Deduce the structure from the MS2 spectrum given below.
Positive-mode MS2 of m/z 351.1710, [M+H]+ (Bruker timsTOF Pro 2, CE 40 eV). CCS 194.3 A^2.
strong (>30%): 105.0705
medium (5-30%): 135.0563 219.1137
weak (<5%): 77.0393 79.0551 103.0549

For [M+H]+ the neutral molecule weighs 351.1710 - 1.0073 = 350.1637.
55 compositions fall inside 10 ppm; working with C21H22N2O3 (+1.9 ppm; RDBE 12).
Fragment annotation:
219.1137 C12H15N2O2+, loss of C9H8O
135.0563 C7H7N2O+, loss of C14H16O2
105.0705 C8H9+, loss of C13H14N2O3
103.0549 C8H7+, loss of C13H16N2O3
79.0551 C6H7+, loss of C15H16N2O3
77.0393 C6H5+, loss of C15H18N2O3; phenyl
The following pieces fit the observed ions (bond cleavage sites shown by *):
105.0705 *C(C)c1ccccc1
103.0549 *C(C)c1ccccc1
79.0551 *c1ccccc1
77.0393 *c1ccccc1
Conclusion: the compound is CC(c1ccccc1)c1nc(-c2ccc(OC3CCOCC3)cc2)no1, formula C21H22N2O3.
